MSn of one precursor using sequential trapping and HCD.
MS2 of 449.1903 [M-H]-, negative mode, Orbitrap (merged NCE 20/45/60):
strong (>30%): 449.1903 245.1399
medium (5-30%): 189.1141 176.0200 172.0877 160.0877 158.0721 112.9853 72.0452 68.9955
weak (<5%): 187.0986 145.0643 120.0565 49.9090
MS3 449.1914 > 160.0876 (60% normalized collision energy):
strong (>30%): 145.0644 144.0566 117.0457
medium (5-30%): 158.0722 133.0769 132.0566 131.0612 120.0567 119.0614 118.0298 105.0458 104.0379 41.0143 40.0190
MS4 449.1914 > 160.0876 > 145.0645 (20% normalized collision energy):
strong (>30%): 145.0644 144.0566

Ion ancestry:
C21H24F3N6O2- -(C12H14F3N3O2)-> C9H10N3- -(CH3)-> C8H7N3-
{"formula": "C21H25F3N6O2", "class": "Pyridopyrimidines", "name": "Leniolisib", "smiles": "CCC(=O)N1CCC(Nc2ncnc3c2CN(c2cnc(OC)c(C(F)(F)F)c2)CC3)C1"}
